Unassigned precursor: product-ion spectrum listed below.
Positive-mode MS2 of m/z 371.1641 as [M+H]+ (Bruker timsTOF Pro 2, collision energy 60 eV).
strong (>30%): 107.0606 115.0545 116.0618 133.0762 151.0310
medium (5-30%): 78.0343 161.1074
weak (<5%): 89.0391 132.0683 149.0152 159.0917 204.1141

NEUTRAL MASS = 370.1560
PRECURSOR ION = C20H24ClN4O+
FORMULA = C20H23ClN4O
RDBE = 11
SMILES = C1CC(NC(=O)NC2CCc3cc(Cl)ccc32)CCN1c1ccccn1
